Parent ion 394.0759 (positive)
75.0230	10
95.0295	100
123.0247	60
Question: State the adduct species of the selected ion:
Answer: [M+H]+
Question: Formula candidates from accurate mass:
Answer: C21H13ClFN3O2 (+1.5 ppm), C13H10F2N9O2P (+5.9 ppm), C9H18F6N3O3PS (-6.2 ppm); 179 CHNOPSFCl formulas within 10 ppm
Question: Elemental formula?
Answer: C21H13ClFN3O2
Question: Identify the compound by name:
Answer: N-[4-chloro-2-(3-hydroxyquinoxalin-2-yl)phenyl]-3-fluorobenzamide
Question: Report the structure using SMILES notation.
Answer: O=C(Nc1ccc(Cl)cc1-c1nc2ccccc2nc1O)c1cccc(F)c1
Question: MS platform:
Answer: Bruker timsTOF Pro 2
Question: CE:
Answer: 60 eV
Question: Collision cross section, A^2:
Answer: 190.3
